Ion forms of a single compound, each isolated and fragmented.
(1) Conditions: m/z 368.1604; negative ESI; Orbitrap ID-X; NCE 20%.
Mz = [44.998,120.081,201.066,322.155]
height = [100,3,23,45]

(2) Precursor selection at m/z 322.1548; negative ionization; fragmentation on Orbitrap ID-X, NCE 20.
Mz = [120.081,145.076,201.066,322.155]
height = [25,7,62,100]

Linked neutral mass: 323.1622 from 368.1604 as [M+HCOO]-, 323.1621 from 322.1548 as [M-H]-
formula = C19H21N3O2
fragments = from the [M-H]- precursor, 201.066 C11H9N2O2-; 145.076 C9H9N2-; 120.081 C8H10N-
name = 1-(3,5-DIMETHYLPHENYL)-3-(2-OXO-1-PHENYLPYRROLIDIN-3-YL)UREA
smiles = Cc1cc(C)cc(NC(=O)NC2CCN(c3ccccc3)C2=O)c1
